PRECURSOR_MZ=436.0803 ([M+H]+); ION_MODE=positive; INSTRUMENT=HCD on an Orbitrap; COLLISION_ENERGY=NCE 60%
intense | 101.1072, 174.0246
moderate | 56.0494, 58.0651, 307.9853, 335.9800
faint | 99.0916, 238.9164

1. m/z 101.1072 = C5H13N2+
2. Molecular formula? C18H22BrN5OS
3. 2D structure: CCc1nc2sc(C(c3cccc(Br)c3)N3CCN(C)CC3)c(O)n2n1
